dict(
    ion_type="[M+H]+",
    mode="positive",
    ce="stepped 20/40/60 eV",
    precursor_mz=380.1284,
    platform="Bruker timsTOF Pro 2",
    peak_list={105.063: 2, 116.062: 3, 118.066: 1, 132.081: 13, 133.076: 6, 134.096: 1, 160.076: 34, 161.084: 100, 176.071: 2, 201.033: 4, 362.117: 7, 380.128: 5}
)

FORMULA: C17H21N3O5S
SMILES: c1c(CCC(=O)O)cccc1N(C)S(=O)(=O)c1cnn(C2CCOC2)c1
NAME: 3-{3-[N-methyl-1-(oxolan-3-yl)-1H-pyrazole-4-sulfonamido]phenyl}propanoic acid
